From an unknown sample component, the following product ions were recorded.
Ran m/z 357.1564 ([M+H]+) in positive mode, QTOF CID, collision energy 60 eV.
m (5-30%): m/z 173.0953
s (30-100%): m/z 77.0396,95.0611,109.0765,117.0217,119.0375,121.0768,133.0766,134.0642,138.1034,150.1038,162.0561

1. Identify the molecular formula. C18H20N4O4
2. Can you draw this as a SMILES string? COc1ccc2onc(CC(=O)NC3CCOC3c3ccnn3C)c2c1
3. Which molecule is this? 2-(5-methoxy-1,2-benzoxazol-3-yl)-N-[(2S,3S)-2-(1-methyl-1H-pyrazol-5-yl)oxolan-3-yl]acetamide
